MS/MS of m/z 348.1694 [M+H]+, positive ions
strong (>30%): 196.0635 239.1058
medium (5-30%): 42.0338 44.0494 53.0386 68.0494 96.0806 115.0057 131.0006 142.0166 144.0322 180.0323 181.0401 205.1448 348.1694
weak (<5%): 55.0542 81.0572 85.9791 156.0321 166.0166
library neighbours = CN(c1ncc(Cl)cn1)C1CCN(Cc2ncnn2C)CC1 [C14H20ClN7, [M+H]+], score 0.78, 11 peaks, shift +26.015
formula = C16H22ClN7
precursor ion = C16H23ClN7+
fragments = 239.1058 C11H16ClN4+; 196.0635 C9H11ClN3+; 142.0166 C5H5ClN3+
rdbe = 9
smiles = CN(c1ncc(Cl)cn1)C1CCN(Cc2nnc3n2CCC3)CC1
instrument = Orbitrap ID-X, MSn scans merged into one pseudo-MS2
collision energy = NCE 20/30/40/60 merged
